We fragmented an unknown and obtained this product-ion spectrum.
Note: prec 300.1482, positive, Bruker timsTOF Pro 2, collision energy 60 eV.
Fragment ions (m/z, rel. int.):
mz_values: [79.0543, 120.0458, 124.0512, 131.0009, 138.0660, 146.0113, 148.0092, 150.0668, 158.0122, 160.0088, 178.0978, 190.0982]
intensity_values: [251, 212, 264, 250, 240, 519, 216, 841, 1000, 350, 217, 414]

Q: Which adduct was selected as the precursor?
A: [M+H]+
Q: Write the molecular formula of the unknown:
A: C14H22ClN3O2
Q: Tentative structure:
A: N1(c2cnn(C(C)(C)C)c(=O)c2Cl)CCCC(CO)C1
